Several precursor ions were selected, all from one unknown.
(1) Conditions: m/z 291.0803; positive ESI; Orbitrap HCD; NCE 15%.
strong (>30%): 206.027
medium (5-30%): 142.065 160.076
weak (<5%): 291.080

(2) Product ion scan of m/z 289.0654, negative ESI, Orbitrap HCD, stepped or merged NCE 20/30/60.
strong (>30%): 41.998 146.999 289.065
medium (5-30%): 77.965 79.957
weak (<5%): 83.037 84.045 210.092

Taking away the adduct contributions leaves 290.0730 from 291.0803 as [M+H]+, 290.0727 from 289.0654 as [M-H]-.
Neutral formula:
C14H14N2O3S
For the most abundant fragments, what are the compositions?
from the [M+H]+ precursor, 206.027 C10H8NO2S+; 142.065 C10H8N+
Connectivity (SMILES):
O=C(NS(=O)(=O)Cc1cccc2cccnc12)C1CC1
